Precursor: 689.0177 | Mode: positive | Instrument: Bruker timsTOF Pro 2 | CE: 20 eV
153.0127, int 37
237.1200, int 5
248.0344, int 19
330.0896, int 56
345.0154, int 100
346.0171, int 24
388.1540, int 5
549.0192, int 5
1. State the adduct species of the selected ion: [2M+H]+
2. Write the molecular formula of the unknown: C13H13ClN2O3S2
3. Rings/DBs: 8
4. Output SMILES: Cc1c(Cl)cccc1C(=O)NCc1ccc(S(N)(=O)=O)s1
